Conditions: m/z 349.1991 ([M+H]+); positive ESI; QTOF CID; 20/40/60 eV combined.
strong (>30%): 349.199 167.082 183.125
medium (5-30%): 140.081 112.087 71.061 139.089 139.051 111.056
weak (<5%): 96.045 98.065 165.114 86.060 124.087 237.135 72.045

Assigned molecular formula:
C16H24N6O3
Propose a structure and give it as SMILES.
CCc1n[nH]c(C2CN(C(=O)CCCc3nc(CC)no3)CCO2)n1
